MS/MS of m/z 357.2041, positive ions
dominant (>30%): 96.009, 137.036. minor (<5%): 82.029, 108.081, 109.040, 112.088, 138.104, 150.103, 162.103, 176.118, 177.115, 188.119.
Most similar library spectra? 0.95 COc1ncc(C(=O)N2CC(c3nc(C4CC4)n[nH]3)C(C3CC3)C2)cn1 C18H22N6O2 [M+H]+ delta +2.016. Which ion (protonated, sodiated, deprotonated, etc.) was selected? [M+H]+. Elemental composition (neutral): C18H24N6O2. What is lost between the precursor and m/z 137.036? C12H20N4. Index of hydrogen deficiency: 10. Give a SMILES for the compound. COc1ncc(C(=O)N2CC(c3nc(C(C)C)n[nH]3)C(C3CC3)C2)cn1. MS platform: Bruker timsTOF Pro 2. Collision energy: 60 eV. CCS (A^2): 189.3.
